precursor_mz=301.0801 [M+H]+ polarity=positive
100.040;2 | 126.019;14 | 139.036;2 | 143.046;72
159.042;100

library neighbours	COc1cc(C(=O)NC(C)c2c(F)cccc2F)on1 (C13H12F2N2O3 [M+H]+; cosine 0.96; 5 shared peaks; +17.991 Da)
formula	C13H11F3N2O3
smiles	COc1cc(C(=O)NC(C)c2cc(F)c(F)c(F)c2)on1
instrument	Bruker timsTOF Pro 2
collision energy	20 eV
ccs	166.0
